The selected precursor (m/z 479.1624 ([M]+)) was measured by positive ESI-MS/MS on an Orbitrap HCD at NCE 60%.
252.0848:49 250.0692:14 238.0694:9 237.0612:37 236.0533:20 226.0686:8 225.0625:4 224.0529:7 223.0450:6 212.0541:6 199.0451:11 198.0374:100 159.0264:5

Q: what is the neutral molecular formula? C30H27N2S2+. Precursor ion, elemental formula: C30H27N2S2+. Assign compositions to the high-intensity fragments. 252.0848 C16H14NS+, 250.0692 C16H12NS+, 237.0612 C15H11NS+, 236.0533 C15H10NS+, 198.0374 C12H8NS+. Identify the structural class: Organoheterocyclic compounds / Naphthothiazoles. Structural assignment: c1ccc2c(c1)ccc1sc(C=C(C)C=C3Sc4ccc5ccccc5c4N3CC)[n+](CC)c12.
